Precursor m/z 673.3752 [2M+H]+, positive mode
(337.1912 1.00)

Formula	C21H24N2O2
Instrument	Bruker timsTOF Pro 2
Collision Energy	20 eV
Ccs	263.7
